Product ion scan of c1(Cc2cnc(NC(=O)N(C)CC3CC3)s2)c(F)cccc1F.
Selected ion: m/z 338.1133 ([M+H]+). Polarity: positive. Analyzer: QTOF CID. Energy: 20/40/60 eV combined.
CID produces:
<pre>
84.081(65) "C5H10N+"
86.096(283) "C5H12N+"
112.076(87) "C6H10NO+"
127.036(550) "C7H5F2+"
227.046(265) "C10H9F2N2S+"
239.046(64)
253.025(999) "C11H7F2N2OS+"
255.022(70)
281.092(176)
284.067(104) "C12H12F2N3OS+"
307.071(64) "C15H13F2N2OS+"
338.114(659) "C16H18F2N3OS+"
</pre>
Ion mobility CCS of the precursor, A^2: 177.8
